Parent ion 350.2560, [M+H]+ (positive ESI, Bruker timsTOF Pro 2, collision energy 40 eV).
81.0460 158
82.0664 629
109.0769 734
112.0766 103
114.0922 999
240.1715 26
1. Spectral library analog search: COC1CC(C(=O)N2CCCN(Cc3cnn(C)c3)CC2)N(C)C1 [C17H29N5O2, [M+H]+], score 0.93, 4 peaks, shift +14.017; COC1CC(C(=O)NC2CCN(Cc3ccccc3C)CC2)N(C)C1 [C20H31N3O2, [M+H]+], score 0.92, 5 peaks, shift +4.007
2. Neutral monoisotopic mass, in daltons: 349.2478
3. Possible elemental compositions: C18H31N5O2 (+2.7 ppm), C13H32ClN9 (+5.2 ppm), C17H35NO6 (+6.5 ppm), C23H31N3 (-8.8 ppm), C16H30F3N5 (+9.7 ppm); 11 CHNOPSFCl formulas within 10 ppm
4. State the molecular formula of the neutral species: C18H31N5O2
5. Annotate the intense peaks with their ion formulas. 114.0922 C6H12NO+; 109.0769 C6H9N2+; 82.0664 C5H8N+
6. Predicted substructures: amide, methoxy, tertiary amine, pyrrolidine, pyrazole
7. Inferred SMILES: CCn1cc(CN2CCCN(C(=O)C3CC(OC)CN3C)CC2)cn1
